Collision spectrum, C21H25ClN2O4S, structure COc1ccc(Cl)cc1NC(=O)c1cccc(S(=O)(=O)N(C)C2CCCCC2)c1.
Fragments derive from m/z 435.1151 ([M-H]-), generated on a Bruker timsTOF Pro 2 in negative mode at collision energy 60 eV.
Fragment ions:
259.040:15 245.024:7 244.017:3[C13H7ClNO2-] 227.014:6 202.007:3 176.075:2[C7H14NO2S-] 167.986:100[C7H3ClNO2-] 132.009:11[C7H2NO2-]
